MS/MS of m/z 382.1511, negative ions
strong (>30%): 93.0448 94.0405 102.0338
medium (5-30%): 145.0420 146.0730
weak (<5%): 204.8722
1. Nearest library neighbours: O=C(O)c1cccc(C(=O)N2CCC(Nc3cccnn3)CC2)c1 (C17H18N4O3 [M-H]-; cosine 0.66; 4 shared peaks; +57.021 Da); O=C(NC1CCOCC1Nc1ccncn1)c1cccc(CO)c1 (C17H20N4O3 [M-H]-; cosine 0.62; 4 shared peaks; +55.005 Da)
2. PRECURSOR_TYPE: [M+HCOO]-
3. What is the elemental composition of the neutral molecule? C18H19N5O2
4. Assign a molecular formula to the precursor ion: C19H20N5O4-
5. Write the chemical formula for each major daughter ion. 102.0338 C7H4N-; 94.0405 C4H4N3-; 93.0448 C5H5N2-
6. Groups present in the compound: amide, methoxy, nitrile, benzene ring, pyrrolidine, pyrimidine
7. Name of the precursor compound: 3-cyano-N-{[(2R,4R)-4-methoxy-1-(pyrimidin-4-yl)pyrrolidin-2-yl]methyl}benzamide
8. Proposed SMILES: COC1CC(CNC(=O)c2cccc(C#N)c2)N(c2ccncn2)C1
9. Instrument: Bruker timsTOF Pro 2
10. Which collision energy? 60 eV
11. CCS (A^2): 266.6
